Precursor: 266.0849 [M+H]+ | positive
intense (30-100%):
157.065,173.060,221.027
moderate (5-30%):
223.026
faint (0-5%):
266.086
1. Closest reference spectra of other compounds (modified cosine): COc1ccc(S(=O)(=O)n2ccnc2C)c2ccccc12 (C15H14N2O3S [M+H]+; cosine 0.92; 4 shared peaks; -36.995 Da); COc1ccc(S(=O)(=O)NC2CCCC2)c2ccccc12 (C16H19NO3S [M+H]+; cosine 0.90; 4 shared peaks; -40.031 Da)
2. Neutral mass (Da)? 265.0773
3. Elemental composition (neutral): C13H15NO3S
4. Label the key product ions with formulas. 221.027 C11H9O3S+, 157.065 C11H9O+
5. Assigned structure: COc1ccc(S(=O)(=O)N(C)C)c2ccccc12
6. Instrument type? Bruker timsTOF Pro 2
7. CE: 20 eV
8. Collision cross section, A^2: 152.8
